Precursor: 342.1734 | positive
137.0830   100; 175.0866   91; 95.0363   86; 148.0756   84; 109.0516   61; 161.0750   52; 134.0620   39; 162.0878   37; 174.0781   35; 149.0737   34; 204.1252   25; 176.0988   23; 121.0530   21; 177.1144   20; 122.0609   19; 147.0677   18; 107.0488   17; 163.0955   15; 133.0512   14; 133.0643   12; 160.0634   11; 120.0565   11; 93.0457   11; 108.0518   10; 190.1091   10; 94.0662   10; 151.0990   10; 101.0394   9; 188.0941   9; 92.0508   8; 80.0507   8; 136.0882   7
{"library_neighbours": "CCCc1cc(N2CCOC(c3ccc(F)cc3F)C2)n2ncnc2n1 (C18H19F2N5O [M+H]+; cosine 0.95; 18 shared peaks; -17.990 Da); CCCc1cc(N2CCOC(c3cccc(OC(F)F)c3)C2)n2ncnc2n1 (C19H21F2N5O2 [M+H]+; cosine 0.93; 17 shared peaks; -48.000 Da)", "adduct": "[M+H]+", "neutral_mass": "341.1652", "candidate_formulas": "C15H21F2N5O2 (-0.6 ppm), C18H20FN5O (+2.7 ppm), C16H30Cl2FNO (-8.0 ppm); 37 CHNOPSFCl formulas within 10 ppm", "formula": "C18H20FN5O", "fragments": "190.1091 C9H12N5+, 163.0955 C8H11N4+, 162.0878 C8H10N4+, 149.0737 C10H10F+, 148.0756 C9H10NO+, 133.0643 C9H9O+, 133.0512 C6H5N4+, 107.0488 C7H7O+", "smiles": "CCCc1cc(N2CCOC(c3ccccc3F)C2)n2ncnc2n1", "instrument": "Bruker timsTOF Pro 2", "collision_energy": "60 eV", "ccs": "182.2"}
